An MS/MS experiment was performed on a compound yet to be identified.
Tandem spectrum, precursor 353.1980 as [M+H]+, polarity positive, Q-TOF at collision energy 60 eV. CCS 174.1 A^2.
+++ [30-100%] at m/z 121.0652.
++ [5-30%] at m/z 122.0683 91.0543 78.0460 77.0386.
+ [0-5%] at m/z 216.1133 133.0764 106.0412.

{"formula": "C20H24N4O2", "smiles": "COc1ccc(CNC(=O)NCCCn2c(C)nc3ccccc32)cc1"}
